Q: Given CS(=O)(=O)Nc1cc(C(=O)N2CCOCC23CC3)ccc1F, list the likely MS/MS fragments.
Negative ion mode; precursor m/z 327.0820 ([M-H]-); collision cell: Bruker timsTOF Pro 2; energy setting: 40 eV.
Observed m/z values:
High (> 30 %):
248.096, 249.104 [C13H14FN2O2-], 327.081 [C14H16FN2O4S-]
Mid (5–30 %):
154.030, 187.011 [C7H6FNO2S-], 197.072 [C12H9N2O-], 228.090 [C13H12N2O2-], 247.088 [C13H12FN2O2-]
